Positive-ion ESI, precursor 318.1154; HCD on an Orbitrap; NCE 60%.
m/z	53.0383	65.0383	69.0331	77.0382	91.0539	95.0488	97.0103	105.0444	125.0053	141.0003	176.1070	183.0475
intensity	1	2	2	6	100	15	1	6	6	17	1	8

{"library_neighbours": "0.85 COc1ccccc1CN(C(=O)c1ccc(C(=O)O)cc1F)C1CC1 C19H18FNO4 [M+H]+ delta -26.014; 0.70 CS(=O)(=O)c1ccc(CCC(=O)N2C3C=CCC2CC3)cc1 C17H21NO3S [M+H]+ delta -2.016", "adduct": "[M+H]+", "neutral_mass": "317.1086", "formula": "C17H19NO3S", "smiles": "O=C(CCCS(=O)(=O)c1ccccc1)NCc1ccccc1", "name": "N-benzyl-4-(phenylsulfonyl)butanamide"}
